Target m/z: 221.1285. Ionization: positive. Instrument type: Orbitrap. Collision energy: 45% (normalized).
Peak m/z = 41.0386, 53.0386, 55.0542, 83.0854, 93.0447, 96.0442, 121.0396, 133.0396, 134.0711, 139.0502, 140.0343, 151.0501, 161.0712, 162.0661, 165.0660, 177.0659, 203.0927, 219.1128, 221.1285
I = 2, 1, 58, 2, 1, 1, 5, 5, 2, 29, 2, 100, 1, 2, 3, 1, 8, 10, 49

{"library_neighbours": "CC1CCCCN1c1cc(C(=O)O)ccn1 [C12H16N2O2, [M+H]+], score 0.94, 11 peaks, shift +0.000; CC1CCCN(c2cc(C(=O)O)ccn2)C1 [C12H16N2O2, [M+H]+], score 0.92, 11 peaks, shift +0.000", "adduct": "[M+H]+", "formula": "C12H16N2O2", "rdbe": "6", "groups": "carboxylic acid; pyridine", "smiles": "O=C(O)c1ccc(N2CCCCCC2)nc1", "name": "6-(azepan-1-yl)pyridine-3-carboxylic acid"}
